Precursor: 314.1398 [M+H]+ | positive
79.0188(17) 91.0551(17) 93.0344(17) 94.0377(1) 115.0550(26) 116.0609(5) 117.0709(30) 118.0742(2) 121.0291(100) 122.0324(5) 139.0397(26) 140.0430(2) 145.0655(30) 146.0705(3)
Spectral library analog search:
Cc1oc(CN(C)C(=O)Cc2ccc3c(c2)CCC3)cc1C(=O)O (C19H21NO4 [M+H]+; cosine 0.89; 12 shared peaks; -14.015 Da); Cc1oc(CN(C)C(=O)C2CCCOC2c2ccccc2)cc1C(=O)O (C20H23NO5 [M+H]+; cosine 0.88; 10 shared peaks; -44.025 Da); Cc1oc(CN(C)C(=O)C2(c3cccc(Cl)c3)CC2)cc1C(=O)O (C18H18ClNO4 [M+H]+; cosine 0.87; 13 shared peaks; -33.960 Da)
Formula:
C18H19NO4
What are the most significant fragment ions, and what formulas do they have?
145.0655 C10H9O+, 139.0397 C7H7O3+, 121.0291 C7H5O2+, 117.0709 C9H9+, 115.0550 C9H7+
Write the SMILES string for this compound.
Cc1oc(CN(C)C(=O)c2ccc3c(c2)CCC3)cc1C(=O)O
Compound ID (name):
5-{[1-(2,3-dihydro-1H-inden-5-yl)-N-methylformamido]methyl}-2-methylfuran-3-carboxylic acid
Instrument:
Bruker timsTOF Pro 2
Energy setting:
60 eV
